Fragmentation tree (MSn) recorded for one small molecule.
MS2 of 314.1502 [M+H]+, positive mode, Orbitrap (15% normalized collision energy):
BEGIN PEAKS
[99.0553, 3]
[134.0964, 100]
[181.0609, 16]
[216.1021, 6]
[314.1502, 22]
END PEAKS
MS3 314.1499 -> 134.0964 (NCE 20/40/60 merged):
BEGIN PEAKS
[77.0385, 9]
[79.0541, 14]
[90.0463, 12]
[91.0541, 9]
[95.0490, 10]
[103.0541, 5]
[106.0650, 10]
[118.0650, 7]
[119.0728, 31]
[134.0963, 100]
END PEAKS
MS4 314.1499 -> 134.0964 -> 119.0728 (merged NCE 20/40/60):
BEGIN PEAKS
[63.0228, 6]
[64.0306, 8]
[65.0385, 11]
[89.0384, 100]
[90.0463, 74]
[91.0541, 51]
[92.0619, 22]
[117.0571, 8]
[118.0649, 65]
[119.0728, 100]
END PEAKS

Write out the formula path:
C17H20N3O3+ -(C8H8N2O3)-> C9H12N+ -(CH3)-> C8H9N+
FORMULA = C17H19N3O3
SMILES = CCc1ccc(N2CC(C(=O)Nc3cc(C)on3)CC2=O)cc1
